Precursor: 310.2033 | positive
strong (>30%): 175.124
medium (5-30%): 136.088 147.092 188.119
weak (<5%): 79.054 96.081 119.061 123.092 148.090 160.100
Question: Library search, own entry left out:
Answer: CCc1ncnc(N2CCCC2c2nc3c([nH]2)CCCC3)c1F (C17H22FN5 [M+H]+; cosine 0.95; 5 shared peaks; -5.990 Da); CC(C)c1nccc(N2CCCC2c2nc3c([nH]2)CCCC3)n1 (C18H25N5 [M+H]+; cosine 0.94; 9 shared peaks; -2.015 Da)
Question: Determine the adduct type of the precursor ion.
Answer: [M+H]+
Question: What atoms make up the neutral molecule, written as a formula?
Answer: C18H23N5
Question: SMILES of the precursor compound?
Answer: c1cc(N2CCCC2c2nc3c([nH]2)CCCC3)nc(C2CC2)n1
Question: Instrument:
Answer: Bruker timsTOF Pro 2
Question: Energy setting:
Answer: 40 eV
Question: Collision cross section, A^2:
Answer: 177.4
